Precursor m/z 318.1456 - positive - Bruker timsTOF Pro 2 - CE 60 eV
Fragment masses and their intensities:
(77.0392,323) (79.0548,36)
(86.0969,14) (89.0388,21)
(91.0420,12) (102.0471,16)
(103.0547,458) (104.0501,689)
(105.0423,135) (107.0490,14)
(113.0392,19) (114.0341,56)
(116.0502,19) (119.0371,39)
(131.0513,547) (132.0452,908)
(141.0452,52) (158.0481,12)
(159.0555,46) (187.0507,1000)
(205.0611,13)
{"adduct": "[M+H]+", "formula": "C16H19N3O4", "smiles": "CCC(C)C(NC(=O)c1cc(-c2ccccc2O)[nH]n1)C(=O)O", "name": "(2S,3S)-2-{[5-(2-hydroxyphenyl)-1H-pyrazol-3-yl]formamido}-3-methylpentanoic acid"}
